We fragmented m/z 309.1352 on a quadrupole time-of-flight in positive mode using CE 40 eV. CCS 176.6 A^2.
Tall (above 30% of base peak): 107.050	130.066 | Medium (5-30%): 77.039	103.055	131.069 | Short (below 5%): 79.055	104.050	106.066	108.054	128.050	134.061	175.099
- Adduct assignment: [M+H]+
- Formulas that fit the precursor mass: C9H18ClFN8O (+1.0 ppm), C17H16N4O2 (+1.9 ppm), C16H20O6 (+6.3 ppm), C12H22FN2O4P (-7.1 ppm), C15H15F3N4 (+9.9 ppm); 37 CHNOPSFCl formulas within 10 ppm
- MolecularFormula: C17H16N4O2
- Formula, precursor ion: C17H17N4O2+
- Does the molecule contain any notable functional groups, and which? amide, phenol, benzene ring
- Compound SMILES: O=C(Cc1ccccc1O)NCc1cn(-c2ccccc2)nn1
